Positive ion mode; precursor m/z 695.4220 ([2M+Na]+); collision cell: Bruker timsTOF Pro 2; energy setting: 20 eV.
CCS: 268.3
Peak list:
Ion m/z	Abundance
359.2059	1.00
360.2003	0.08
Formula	C17H28N4O3
Fragments	359.2059 C17H28N4NaO3+
Rdbe	6
